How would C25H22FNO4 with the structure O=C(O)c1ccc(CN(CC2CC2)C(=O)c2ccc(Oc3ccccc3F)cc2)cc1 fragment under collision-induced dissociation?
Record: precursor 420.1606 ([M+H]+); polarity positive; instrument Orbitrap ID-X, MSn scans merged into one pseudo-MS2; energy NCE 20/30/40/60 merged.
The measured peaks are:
420.1616 9 C25H23FNO4+
215.0506 100 C13H8FO2+
159.0605 77 C11H8F+
139.0542 12 C11H7+
135.0440 26 C8H7O2+
133.0448 80
107.0491 33 C7H7O+
107.0292 10
95.0491 11 C6H7O+
83.0291 12 C5H4F+
79.0542 4 C6H7+
77.0386 11 C6H5+
63.0229 5 C5H3+
57.0135 4
55.0541 5 C4H7+
51.0230 4 C4H3+
